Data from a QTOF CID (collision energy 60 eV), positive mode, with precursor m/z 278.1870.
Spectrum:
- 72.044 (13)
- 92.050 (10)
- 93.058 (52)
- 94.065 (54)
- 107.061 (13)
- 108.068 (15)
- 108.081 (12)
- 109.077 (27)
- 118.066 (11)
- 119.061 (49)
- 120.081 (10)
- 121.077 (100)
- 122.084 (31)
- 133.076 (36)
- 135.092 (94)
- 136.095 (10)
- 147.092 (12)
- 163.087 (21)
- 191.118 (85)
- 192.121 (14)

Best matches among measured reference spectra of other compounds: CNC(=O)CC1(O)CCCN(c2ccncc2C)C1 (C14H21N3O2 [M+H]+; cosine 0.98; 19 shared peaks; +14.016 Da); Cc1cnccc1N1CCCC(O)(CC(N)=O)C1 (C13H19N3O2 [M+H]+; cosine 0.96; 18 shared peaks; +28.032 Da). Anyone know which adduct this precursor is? [M+H]+. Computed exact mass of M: 277.1790. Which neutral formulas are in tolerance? C12H24FN3O3 (-1.6 ppm), C15H23N3O2 (+2.5 ppm), C13H28NO3P (-3.5 ppm); 8 CHNOPSFCl formulas within 10 ppm. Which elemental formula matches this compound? C15H23N3O2. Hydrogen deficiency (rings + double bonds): 6. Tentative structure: N(C)(C)C(=O)CC1(O)CCCN(c2ccncc2C)C1.
